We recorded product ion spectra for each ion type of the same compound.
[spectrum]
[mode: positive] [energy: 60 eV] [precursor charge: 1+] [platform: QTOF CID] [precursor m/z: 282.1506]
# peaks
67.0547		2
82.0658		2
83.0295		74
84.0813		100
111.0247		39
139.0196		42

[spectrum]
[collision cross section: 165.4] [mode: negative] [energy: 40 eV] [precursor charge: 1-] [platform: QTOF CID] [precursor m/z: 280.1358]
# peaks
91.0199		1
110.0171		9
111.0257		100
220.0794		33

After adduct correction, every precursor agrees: 281.1433 from 282.1506 as [M+H]+, 281.1431 from 280.1358 as [M-H]-.
{"formula": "C15H20FNO3", "fragments": "from the [M-H]- precursor, 220.0794 C12H11FNO2-; 111.0257 C6H4FO-; 110.0171 C6H3FO-", "smiles": "CCCOC1CCCN(C(=O)c2cc(F)ccc2O)C1"}
